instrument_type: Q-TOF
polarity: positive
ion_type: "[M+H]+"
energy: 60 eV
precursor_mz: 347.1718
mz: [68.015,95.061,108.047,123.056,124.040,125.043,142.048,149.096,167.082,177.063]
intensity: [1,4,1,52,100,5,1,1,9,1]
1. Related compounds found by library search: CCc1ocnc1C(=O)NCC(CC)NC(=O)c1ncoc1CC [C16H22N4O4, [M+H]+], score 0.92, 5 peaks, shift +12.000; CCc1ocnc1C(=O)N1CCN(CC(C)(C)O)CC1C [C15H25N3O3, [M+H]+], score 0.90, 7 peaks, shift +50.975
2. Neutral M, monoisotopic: 346.1641
3. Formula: C17H22N4O4
4. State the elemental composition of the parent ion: C17H23N4O4+
5. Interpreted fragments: 167.082 C8H11N2O2+, 124.040 C6H6NO2+, 123.056 C6H7N2O+, 95.061 C5H7N2+
6. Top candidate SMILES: CCc1ocnc1C(=O)N1CCN(C(=O)c2ncoc2CC)C(C)C1
